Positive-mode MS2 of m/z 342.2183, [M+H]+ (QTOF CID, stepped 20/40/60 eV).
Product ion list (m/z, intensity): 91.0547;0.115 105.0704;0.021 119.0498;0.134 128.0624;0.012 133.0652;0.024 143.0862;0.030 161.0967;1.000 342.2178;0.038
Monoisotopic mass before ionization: 341.2103
The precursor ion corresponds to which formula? C20H28N3O2+
Signature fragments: 91.0547 = benzyl/tropylium
Deduce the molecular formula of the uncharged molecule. C20H27N3O2
Moieties: secondary amine, benzene ring, imidazole
Enter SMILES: CCn1ccnc1C1OCCC1NCc1ccc2c(c1)CC(C)(C)O2
